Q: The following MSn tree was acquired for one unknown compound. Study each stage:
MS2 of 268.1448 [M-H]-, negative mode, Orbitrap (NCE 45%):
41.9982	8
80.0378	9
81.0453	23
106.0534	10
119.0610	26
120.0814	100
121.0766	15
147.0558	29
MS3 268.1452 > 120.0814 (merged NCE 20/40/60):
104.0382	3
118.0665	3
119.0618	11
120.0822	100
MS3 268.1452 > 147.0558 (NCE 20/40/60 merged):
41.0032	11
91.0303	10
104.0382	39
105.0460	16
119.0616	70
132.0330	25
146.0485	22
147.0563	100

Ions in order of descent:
C16H18N3O- -(C8H8N2O)-> C8H10N-
C16H18N3O- -(C8H11N)-> C8H7N2O-
FORMULA	C16H19N3O
SMILES	Cc1ccc(NC(=O)C2CC2c2cncn2C)cc1C
NAME	rac-(1R,2R)-N-(3,4-dimethylphenyl)-2-(1-methyl-1H-imidazol-5-yl)cyclopropane-1-carboxamide
